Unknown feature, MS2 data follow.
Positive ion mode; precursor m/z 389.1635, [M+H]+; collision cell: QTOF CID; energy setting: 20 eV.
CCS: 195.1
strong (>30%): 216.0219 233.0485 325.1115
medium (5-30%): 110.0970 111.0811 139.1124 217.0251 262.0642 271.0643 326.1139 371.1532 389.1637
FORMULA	C21H25ClN2O3
SMILES	CCOC1CC(O)(CNC(=O)c2cc(-c3ccccn3)ccc2Cl)C1(C)C
NAME	2-chloro-N-[(3-ethoxy-1-hydroxy-2,2-dimethylcyclobutyl)methyl]-5-(pyridin-2-yl)benzamide
